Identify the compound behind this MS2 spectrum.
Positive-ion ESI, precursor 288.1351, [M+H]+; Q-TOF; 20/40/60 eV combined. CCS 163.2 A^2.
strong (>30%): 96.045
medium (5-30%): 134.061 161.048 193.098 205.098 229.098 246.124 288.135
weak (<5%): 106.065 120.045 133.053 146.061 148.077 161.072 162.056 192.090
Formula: C15H17N3O3
Smiles: CNC(=O)C1CN(Cc2cnc(C)o2)c2ccccc2O1
